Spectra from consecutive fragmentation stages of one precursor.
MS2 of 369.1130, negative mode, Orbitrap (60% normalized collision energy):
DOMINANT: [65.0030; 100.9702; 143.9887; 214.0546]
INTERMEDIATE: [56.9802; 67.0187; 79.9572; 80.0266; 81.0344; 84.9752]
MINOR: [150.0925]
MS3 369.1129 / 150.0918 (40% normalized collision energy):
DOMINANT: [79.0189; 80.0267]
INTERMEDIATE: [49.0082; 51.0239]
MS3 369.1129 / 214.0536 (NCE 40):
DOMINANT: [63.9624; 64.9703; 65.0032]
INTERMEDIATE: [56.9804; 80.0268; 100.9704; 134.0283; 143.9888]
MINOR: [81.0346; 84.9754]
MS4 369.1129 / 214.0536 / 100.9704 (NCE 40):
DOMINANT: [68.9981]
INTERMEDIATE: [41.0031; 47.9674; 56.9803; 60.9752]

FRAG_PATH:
C16H21N2O6S-, minus C7H9NO5S gives C9H12NO-
C16H21N2O6S-, minus C7H9NO3 gives C9H12NO3S-, minus C6H11NO gives C3HO2S-
Which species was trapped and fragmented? [M-H]-
Anyone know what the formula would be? C16H22N2O6S
Structural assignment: Cc1oc(C(=O)N2CCCC(C(=O)O)C2)cc1S(=O)(=O)N1CCCC1
